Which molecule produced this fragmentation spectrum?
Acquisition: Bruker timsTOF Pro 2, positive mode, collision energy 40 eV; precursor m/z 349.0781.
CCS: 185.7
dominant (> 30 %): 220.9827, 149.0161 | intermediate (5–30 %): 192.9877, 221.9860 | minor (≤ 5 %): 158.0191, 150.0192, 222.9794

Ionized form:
[M+H]+
What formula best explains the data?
C17H17ClN2O2S
Proposed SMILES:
c1c(C(=O)N(CC)C2CCNC2=O)csc1-c1ccc(Cl)cc1
